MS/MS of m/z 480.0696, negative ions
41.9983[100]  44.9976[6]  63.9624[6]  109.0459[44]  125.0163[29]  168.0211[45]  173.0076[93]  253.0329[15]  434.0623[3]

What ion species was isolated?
[M+HCOO]-
MolecularFormula:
C21H19ClFNO4S
What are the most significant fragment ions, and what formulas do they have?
173.0076 C7H6FO2S-; 109.0459 C7H6F-; 41.9983 CNO-
Characteristic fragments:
41.9983 = cyanate
Ring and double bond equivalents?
12
What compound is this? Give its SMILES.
Cc1cc(S(=O)(=O)C(CNC(=O)Cc2ccc(Cl)cc2)c2ccco2)ccc1F
Instrument:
Orbitrap ID-X, MSn scans merged into one pseudo-MS2
Energy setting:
merged NCE 15/20/40/60
